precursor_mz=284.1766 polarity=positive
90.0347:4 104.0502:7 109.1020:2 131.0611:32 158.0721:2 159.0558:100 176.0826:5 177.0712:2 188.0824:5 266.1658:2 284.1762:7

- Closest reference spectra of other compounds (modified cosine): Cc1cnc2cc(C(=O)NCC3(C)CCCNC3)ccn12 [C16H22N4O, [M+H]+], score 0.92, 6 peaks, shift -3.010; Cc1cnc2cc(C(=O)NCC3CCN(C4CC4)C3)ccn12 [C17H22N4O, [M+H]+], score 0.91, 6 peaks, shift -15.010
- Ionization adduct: [M+H]+
- Formula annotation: C17H21N3O
- Structure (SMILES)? Cc1nc2c(C(=O)NCC3(C4CC4)CCC3)cccc2[nH]1
- Instrument: Bruker timsTOF Pro 2
- Energy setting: 20/40/60 eV combined
